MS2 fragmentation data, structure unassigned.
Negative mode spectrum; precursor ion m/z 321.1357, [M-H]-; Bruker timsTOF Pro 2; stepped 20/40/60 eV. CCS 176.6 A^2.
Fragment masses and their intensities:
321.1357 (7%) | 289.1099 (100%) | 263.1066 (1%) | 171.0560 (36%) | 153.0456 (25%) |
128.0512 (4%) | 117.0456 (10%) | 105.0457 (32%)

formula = C18H18N4O2
smiles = COC1CC(c2ncc[nH]2)N(C(=O)c2ccc3ncccc3c2)C1
name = 6-[(4R)-2-(1H-imidazol-2-yl)-4-methoxypyrrolidine-1-carbonyl]quinoline
